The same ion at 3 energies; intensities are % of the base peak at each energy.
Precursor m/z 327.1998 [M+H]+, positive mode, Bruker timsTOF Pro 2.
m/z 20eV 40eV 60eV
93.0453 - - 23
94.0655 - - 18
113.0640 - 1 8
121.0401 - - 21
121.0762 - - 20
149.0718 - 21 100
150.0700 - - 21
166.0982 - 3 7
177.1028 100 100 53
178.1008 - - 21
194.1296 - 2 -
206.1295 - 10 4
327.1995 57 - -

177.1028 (C10H13N2O+) is most intense at low collision energy but is overtaken by 149.0718 (C8H9N2O+) at high collision energy.
- Predicted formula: C16H24F2N4O
- Suggested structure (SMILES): C1CNCC(F)(F)C1CNC(=O)c1ccc(N(CC)CC)nc1
